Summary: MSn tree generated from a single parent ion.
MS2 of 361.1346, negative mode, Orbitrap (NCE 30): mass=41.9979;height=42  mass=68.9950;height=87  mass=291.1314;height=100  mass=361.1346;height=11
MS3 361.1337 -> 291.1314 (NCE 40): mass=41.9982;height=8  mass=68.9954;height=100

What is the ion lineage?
C14H19F6N2O2- -(CHF3)-> C13H18F3N2O2-
adduct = [M-H]-
formula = C14H20F6N2O2
smiles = CC1(C)CC(NC(=O)C(F)(F)F)CC(C)(CNC(=O)C(F)(F)F)C1
name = 2,2,2-trifluoro-N-({1,3,3-trimethyl-5-[(trifluoroacetyl)amino]cyclohexyl}methyl)acetamide
